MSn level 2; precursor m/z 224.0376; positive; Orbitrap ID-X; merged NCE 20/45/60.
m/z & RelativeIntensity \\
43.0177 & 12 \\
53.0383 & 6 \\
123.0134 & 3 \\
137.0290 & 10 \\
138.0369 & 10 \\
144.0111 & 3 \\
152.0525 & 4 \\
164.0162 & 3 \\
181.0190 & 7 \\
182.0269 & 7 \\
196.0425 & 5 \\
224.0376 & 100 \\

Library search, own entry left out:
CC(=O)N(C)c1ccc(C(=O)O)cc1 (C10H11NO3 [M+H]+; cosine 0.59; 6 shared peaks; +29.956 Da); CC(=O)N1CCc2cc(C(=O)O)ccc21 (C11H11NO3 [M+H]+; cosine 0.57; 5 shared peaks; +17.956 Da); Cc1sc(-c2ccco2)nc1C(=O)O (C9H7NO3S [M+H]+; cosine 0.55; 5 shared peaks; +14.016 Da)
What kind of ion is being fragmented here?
[M+H]+
MONOISOTOPIC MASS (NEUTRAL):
223.0303
Possible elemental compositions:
C10H9NO3S (0.0 ppm), C8H11F2NS2 (+1.0 ppm), C8H3F2N5O (-1.1 ppm), C10H7ClFN3 (-4.2 ppm), C7H7F2NO5 (+4.9 ppm); 6 CHNOPSFCl formulas within 5 ppm
Which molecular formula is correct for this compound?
C10H9NO3S
Main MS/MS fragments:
182.0269 C8H8NO2S+; 181.0190 C8H7NO2S+; 138.0369 C7H8NS+; 137.0290 C7H7NS+; 53.0383 C4H5+
2D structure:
c1(-c2nc(C)c(C(=O)O)s2)ccc(C)o1
